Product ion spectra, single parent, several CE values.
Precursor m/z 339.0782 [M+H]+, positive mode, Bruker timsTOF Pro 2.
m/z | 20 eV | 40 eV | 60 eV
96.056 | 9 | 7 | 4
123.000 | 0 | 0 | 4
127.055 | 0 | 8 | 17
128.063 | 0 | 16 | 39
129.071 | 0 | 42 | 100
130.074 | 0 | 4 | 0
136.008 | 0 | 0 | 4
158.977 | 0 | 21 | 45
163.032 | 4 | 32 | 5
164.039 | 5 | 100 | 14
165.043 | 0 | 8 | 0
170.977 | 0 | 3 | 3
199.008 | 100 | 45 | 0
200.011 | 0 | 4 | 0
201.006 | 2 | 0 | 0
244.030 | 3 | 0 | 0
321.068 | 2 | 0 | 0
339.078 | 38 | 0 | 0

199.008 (C10H9Cl2+) is most intense at low collision energy but is overtaken by 129.071 (C10H9+) at high collision energy.
1. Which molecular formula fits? C15H16Cl2N4O
2. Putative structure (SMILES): CC(NC(=O)C1(c2c(Cl)cccc2Cl)CCC1)c1nc[nH]n1
